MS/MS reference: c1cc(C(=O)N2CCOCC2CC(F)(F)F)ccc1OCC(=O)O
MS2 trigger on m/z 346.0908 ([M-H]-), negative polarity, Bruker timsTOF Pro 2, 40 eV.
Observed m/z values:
high (above 30% of base peak): 162.056 288.086
mid (5-30%): 93.035 118.030 132.046
CCS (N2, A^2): 184.7
